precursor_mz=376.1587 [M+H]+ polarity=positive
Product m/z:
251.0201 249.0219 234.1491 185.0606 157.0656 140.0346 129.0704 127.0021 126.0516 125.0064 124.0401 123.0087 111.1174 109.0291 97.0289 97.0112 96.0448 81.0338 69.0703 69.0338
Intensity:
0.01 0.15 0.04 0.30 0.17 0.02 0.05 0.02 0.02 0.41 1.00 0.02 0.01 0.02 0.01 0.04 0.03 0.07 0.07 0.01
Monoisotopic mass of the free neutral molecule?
375.1504
Possible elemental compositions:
C20H23ClFN3O (+0.1 ppm), C20H25NO4S (+2.7 ppm), C11H22N9O4P (-4.8 ppm), C17H27Cl2N3O2 (+9.0 ppm); 84 CHNOPSFCl formulas within 10 ppm
Chemical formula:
C20H25NO4S
Can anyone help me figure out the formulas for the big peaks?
249.0219 C12H9O4S+, 125.0064 C6H5OS+, 124.0401 C6H6NO2+
What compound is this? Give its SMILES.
c1ccccc1S(=O)(=O)Cc1ccoc1C(=O)NC1CCCCCCC1
Proper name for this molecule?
3-[(benzenesulfonyl)methyl]-N-cyclooctylfuran-2-carboxamide
Instrument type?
Bruker timsTOF Pro 2
Collision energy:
40 eV
Collision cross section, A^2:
194.6
